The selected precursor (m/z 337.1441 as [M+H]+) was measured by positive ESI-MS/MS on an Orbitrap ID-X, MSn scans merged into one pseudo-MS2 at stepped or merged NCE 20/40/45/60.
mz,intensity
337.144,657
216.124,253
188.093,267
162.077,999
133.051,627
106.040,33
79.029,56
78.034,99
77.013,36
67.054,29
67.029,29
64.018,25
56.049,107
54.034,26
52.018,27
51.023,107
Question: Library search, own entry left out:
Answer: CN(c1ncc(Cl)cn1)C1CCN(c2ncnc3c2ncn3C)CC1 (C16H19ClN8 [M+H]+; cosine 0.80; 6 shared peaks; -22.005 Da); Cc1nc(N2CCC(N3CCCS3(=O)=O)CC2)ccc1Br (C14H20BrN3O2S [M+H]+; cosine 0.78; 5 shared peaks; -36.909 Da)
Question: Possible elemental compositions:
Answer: C14H20N6O2S (-0.1 ppm), C12H14F2N10 (-0.8 ppm), C12H22FN4O4P (+1.6 ppm), C9H20F4N6OS (+3.8 ppm); 31 CHNOPSFCl formulas within 5 ppm
Question: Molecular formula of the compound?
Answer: C14H20N6O2S
Question: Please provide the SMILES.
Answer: Cn1ncc2c(N3CCC(NS(=O)(=O)C4CC4)CC3)ncnc21
